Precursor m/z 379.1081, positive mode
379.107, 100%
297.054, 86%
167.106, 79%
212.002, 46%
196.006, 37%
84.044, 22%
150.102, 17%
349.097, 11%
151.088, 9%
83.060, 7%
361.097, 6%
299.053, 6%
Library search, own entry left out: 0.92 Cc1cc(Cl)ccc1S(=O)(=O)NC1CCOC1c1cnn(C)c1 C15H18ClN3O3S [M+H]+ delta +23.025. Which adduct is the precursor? [M+H]+. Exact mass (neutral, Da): 378.0998. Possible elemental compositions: C13H16F6N2O4 (-1.6 ppm), C16H18N4O5S (+2.7 ppm), C14H20F5O4P (-2.9 ppm), C10H16F5N6O2P (+4.2 ppm); 155 CHNOPSFCl formulas within 10 ppm. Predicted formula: C16H18N4O5S. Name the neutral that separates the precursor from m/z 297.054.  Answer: C4H6N2. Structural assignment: c12ccc(S(=O)(=O)NC3CCOC3c3cnn(C)c3)cc1NC(=O)CO2. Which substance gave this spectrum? N-[(2R,3S)-2-(1-methyl-1H-pyrazol-4-yl)oxolan-3-yl]-3-oxo-3,4-dihydro-2H-1,4-benzoxazine-6-sulfonamide. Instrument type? Bruker timsTOF Pro 2. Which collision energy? 20 eV. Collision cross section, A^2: 192.7.
